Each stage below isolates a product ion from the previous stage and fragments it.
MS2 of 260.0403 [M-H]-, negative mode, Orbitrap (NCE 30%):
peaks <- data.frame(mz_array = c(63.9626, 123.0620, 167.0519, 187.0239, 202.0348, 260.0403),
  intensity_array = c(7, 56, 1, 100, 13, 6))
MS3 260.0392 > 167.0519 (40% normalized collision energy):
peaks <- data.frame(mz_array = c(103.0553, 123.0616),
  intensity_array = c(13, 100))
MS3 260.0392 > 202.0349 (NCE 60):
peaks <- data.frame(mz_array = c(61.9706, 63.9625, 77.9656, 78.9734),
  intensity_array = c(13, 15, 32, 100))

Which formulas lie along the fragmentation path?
C10H11FNO4S- -(C2H2O2)-> C8H9FNO2S-
Suggest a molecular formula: C10H12FNO4S. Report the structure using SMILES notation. Cc1cc(F)cc(C)c1S(=O)(=O)NCC(=O)O.
